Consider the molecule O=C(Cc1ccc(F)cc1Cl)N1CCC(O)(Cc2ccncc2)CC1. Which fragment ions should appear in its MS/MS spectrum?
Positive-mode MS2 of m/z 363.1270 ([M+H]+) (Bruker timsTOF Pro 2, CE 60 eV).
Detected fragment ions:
77.039 37 C6H5+
78.034 68 C5H4N+
79.042 29 C5H5N+
92.050 27 C6H6N+
93.058 143 C6H7N+
94.065 999 C6H8N+
132.081 38 C9H10N+
143.006 397 C7H5ClF+
146.097 47 C10H12N+
